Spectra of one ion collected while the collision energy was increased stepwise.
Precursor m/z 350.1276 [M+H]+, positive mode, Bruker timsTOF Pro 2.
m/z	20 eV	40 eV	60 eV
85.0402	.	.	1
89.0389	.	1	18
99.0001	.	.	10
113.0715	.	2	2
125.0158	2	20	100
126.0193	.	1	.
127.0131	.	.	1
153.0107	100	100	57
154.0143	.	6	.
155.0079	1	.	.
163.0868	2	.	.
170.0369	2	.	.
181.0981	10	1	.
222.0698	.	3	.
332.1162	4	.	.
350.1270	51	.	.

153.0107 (C8H6ClO+) is most intense at low collision energy but is overtaken by 125.0158 (C7H6Cl+) at high collision energy.
Which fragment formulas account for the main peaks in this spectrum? 153.0107 C8H6ClO+, 125.0158 C7H6Cl+, 89.0389 C7H5+. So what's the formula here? C17H20ClN3O3. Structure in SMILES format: Cc1cccc(C(=O)NC2COCC2Oc2cnn(CC)c2)c1Cl.
